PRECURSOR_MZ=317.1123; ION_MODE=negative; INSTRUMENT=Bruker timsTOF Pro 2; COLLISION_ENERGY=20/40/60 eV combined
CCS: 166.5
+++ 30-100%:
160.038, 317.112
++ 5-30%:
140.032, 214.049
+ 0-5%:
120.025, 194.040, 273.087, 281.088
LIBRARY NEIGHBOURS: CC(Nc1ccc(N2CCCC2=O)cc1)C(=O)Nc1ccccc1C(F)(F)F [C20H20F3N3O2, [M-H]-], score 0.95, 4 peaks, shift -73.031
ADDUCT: [M-H]-
NEUTRAL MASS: 318.1191
FORMULA: C14H17F3N2O3
FRAGMENTS: 214.049 C10H7F3NO-; 160.038 C7H5F3N-; 140.032 C7H4F2N-
SMILES: CC(C(=O)Nc1ccccc1C(F)(F)F)N1CC(O)C(O)C1
NAME: 2-[(3R,4S)-3,4-dihydroxypyrrolidin-1-yl]-N-[2-(trifluoromethyl)phenyl]propanamide
